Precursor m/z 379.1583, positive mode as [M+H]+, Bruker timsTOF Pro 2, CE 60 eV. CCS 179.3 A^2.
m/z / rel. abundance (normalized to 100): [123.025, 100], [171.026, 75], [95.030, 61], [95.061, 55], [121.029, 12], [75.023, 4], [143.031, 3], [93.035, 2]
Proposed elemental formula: C18H20F2N4O3. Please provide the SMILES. Cn1nccc1CNC(=O)C1CCCN1C(=O)c1ccccc1OC(F)F.
